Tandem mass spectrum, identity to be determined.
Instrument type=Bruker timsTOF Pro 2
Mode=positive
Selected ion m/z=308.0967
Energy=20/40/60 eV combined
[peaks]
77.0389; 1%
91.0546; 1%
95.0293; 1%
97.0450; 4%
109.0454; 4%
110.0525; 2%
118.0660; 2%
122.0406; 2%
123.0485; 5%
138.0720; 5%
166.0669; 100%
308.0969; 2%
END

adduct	[M+H]+
neutral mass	307.0888
diagnostic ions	109.0454 = fluorobenzyl
formula	C15H15ClFN3O
groups	amide, aniline nitrogen, benzene ring, pyridine, aryl fluoride, aryl chloride
smiles	Clc1ccnc(CNC(=O)c2ccc(N(C)C)cc2F)c1
